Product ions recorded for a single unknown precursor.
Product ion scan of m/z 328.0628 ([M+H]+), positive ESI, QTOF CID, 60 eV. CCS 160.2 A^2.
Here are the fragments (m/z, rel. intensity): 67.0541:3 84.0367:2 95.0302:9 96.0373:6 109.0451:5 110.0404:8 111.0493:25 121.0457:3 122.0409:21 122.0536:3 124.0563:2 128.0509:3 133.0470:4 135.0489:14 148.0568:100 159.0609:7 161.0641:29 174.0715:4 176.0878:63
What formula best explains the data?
C12H13F4NO3S
Structural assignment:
O=S(=O)(c1cc(F)ccc1NCC1(O)CCC1)C(F)(F)F
